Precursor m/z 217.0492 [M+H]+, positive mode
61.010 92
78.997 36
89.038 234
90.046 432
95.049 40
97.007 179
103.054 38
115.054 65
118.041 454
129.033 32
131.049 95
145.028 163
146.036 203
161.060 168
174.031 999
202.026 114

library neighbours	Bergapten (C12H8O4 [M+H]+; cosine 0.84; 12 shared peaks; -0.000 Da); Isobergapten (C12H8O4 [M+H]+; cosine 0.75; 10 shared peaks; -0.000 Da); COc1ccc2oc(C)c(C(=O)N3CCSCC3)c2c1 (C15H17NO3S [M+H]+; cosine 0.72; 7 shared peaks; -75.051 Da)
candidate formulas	C10H10F2OS (-0.6 ppm), C12H8O4 (-1.6 ppm), C7H9ClN4O2 (+2.4 ppm), C7H8F4O3 (+4.5 ppm); 6 CHNOPSFCl formulas within 5 ppm
formula	C12H8O4
neutral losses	CH3 (a methyl radical) to 202.026
name	methoxsalen
smiles	COc1c2occc2cc2ccc(=O)oc12
main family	Apiaceae
instrument	Orbitrap ID-X
collision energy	60% (normalized)
